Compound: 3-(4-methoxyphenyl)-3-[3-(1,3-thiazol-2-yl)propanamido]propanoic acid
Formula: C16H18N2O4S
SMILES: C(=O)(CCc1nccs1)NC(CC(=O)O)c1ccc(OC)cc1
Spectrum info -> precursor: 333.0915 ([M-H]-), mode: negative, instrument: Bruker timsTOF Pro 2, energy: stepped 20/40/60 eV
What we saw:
74.0077 = 108
103.0548 = 23
110.0072 = 35
112.0228 = 26
121.0409 = 120
128.0176 = 118
133.0659 = 30
155.0286 = 999
194.0825 = 482
333.0916 = 729
CCS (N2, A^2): 185.3
